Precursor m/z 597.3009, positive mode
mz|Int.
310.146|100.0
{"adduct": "[2M+Na]+", "neutral_mass": "287.1555", "formula": "C14H25NO3S", "precursor_ion": "C28H50N2NaO6S2+", "instrument": "Bruker timsTOF Pro 2", "collision_energy": "20 eV", "ccs": "237.8"}
